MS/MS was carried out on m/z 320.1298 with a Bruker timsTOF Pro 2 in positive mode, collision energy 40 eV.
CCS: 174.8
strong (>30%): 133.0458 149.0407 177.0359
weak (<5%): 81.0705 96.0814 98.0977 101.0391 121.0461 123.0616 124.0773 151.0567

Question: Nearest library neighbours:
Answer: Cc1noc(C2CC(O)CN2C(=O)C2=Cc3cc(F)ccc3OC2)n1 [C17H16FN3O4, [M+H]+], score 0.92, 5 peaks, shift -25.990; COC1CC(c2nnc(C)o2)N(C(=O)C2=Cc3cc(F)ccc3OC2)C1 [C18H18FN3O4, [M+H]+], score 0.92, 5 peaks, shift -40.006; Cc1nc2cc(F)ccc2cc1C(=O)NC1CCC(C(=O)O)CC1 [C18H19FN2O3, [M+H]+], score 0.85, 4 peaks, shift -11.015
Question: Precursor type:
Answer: [M+H]+
Question: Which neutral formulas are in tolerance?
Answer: C10H24ClFN3O3P (-0.8 ppm), C17H18FNO4 (+1.7 ppm), C10H15F6N5 (-2.0 ppm), C9H23ClFN5O2S (-6.2 ppm); 45 CHNOPSFCl formulas within 10 ppm
Question: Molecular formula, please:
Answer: C17H18FNO4
Question: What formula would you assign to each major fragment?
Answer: 177.0359 C10H6FO2+, 149.0407 C9H6FO+, 133.0458 C9H6F+, 101.0391 C8H5+
Question: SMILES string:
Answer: CC1CN(C(=O)C2=Cc3cc(F)ccc3OC2)CCC1C(=O)O
